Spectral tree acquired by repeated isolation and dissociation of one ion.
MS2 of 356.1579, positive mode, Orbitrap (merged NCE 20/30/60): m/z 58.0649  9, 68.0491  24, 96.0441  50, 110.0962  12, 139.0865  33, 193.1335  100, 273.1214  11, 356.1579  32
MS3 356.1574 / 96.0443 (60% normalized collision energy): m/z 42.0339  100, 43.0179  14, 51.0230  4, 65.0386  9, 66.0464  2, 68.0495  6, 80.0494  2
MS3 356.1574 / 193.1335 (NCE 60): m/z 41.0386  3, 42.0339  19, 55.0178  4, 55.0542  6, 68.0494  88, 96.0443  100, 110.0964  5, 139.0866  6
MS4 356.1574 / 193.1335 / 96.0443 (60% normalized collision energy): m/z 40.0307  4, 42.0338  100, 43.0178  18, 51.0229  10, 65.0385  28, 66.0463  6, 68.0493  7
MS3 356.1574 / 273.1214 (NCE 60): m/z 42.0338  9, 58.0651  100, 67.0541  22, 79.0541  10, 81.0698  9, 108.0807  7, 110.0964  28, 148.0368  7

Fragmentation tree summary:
C17H21F3N3O2+, minus C12H15F3N2O gives C5H6NO+
C17H21F3N3O2+, minus C6H4F3NO gives C11H17N2O+, minus C6H11N gives C5H6NO+
C17H21F3N3O2+, minus C4H5NO gives C13H16F3N2O+
- Fragmented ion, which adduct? [M+H]+
- Determine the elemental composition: C17H20F3N3O2
- What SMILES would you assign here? Cc1cc(CN2CCCC(COc3ncccc3C(F)(F)F)C2)on1
